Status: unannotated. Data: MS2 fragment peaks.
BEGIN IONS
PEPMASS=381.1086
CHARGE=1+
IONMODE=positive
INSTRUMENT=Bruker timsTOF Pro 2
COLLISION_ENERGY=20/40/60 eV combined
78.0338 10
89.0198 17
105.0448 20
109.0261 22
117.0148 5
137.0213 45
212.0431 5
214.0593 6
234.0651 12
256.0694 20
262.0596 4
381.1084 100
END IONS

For [M+H]+ the neutral molecule weighs 381.1086 - 1.0073 = 380.1013.
formula_candidates=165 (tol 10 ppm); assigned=C16H12F4N6O; error=+1.2 ppm; rdbe=12
Peak-by-peak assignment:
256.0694 C11H9F3N3O+, loss of C5H4FN3
234.0651 C9H8F4N3+, loss of C7H5N3O
212.0431 C9H5F3N3+, loss of C7H8FN3O
109.0261 C4H4F3+, loss of C12H9FN6O
105.0448 C6H5N2+, loss of C10H8F4N4O
89.0198 C4H3F2+, loss of C12H10F2N6O
78.0338 C5H4N+, loss of C11H9F4N5O
Matched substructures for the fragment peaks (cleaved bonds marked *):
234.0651 *C1(C(F)(F)F)CCN(c2cnc(F)cn2)C1
78.0338 *c1ccccn1
Compound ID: 2-fluoro-5-{3-[3-(pyridin-2-yl)-1,2,4-oxadiazol-5-yl]-3-(trifluoromethyl)pyrrolidin-1-yl}pyrazine; molecular formula C16H12F4N6O; SMILES Fc1cnc(N2CCC(c3nc(-c4ccccn4)no3)(C(F)(F)F)C2)cn1
